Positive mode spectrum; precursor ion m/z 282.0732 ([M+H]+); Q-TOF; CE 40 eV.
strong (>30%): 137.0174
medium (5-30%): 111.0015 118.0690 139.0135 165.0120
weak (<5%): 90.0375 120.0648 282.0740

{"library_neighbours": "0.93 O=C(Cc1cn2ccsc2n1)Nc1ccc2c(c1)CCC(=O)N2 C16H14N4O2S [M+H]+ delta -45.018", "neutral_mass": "281.0657", "formula": "C12H15N3OS2", "rdbe": "7", "groups": "amide; thioether; imidazole; thiazole", "smiles": "n12ccsc1nc(CC(=O)N1CCCSCC1)c2"}
